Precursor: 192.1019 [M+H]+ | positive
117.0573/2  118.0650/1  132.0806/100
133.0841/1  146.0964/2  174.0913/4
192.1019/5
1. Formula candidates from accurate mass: C11H13NO2 (0.0 ppm), C6H14ClN5 (+4.5 ppm)
2. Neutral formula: C11H13NO2
3. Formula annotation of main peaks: 174.0913 C11H12NO+, 132.0806 C9H10N+
4. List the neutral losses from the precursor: H2O (water) to 174.0913; C2H4O2 (acetic acid) to 132.0806
5. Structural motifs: carboxylic acid, aniline nitrogen, benzene ring
6. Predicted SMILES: CN1CC(CC(=O)O)c2ccccc21
7. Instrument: Orbitrap ID-X
8. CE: 30% (normalized)
